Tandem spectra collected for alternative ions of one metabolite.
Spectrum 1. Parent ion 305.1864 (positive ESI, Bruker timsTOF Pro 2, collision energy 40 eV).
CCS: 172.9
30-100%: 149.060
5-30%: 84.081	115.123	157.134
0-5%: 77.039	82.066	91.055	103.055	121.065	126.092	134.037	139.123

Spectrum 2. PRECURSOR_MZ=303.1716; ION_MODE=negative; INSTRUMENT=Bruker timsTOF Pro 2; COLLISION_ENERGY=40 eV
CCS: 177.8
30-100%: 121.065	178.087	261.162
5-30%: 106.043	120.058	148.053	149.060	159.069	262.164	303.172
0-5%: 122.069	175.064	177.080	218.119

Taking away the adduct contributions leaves 304.1791 from 305.1864 as [M+H]+; 304.1789 from 303.1716 as [M-H]-.
- Formula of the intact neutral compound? C17H24N2O3
- Main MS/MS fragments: from the [M+H]+ precursor, 157.134 C8H17N2O+; 149.060 C9H9O2+; 115.123 C6H15N2+; 84.081 C5H10N+; 77.039 C6H5+
- Give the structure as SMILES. CCc1ccc(C(=O)N(C)CC2CCN(C(C)=O)C2)c(O)c1
